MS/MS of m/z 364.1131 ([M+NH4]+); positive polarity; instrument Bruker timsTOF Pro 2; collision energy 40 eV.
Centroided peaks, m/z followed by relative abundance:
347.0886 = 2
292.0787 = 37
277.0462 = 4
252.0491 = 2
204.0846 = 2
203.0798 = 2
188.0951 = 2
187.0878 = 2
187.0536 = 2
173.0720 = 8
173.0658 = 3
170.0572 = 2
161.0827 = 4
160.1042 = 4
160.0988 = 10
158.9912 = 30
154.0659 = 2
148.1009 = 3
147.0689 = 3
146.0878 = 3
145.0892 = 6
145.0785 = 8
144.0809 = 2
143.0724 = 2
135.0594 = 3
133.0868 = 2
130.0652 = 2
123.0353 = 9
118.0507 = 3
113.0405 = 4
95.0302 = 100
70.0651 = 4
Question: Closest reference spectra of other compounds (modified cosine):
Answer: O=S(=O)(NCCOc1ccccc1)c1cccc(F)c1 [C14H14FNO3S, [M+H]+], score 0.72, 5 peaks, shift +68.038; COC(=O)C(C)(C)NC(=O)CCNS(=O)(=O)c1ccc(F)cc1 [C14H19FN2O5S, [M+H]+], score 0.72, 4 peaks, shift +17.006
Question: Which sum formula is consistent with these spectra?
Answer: C17H15FN2O3S
Question: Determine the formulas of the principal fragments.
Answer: 292.0787 C15H15FNO2S+, 158.9912 C6H4FO2S+, 95.0302 C6H4F+
Question: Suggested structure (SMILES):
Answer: CC(C)(C#N)C(=O)Nc1ccc(S(=O)(=O)c2ccc(F)cc2)cc1
Question: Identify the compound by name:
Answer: 2-cyano-N-[4-(4-fluorobenzenesulfonyl)phenyl]-2,2-dimethylacetamide
